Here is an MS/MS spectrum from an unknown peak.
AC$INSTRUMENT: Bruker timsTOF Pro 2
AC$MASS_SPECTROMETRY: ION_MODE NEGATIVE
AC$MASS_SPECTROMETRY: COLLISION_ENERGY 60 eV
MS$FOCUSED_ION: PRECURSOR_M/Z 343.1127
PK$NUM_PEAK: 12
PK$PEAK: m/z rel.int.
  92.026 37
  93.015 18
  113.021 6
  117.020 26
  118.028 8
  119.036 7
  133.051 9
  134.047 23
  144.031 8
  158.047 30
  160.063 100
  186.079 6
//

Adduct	[M-H]-
Formula	C16H14F2N6O
Smiles	O=C(c1ccc(F)cc1F)N1CCN(c2ncnc3nc[nH]c23)CC1
